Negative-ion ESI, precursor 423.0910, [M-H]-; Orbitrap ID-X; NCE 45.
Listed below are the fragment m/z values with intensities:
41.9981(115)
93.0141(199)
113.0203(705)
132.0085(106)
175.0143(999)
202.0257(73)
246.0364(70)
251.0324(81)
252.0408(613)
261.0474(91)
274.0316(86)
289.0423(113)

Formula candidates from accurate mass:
C21H14F2N4O4 (-0.1 ppm), C13H16ClF3N8O3 (-0.8 ppm), C25H17N2O3P (+1.4 ppm); 136 CHNOPSFCl formulas within 5 ppm
Based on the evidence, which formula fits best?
C21H14F2N4O4
Determine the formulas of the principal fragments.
252.0408 C13H6N3O3-, 113.0203 C6H3F2-, 93.0141 C6H2F-
Which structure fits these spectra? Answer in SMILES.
COc1ccc(-c2noc(-c3ccc(NC(=O)c4cc(F)cc(F)c4)cc3O)n2)cn1
